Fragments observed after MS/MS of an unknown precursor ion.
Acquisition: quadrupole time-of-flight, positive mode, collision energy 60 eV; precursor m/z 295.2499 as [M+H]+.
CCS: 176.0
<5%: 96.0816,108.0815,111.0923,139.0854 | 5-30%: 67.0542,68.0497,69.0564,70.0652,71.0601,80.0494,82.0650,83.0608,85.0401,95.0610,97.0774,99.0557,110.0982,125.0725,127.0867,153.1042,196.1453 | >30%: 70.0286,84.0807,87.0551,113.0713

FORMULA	C16H30N4O
SMILES	CC(C)N(CCNC(=O)N1CCN(C2CC2)CC1)C1CC1
NAME	4-cyclopropyl-N-{2-[cyclopropyl(propan-2-yl)amino]ethyl}piperazine-1-carboxamide
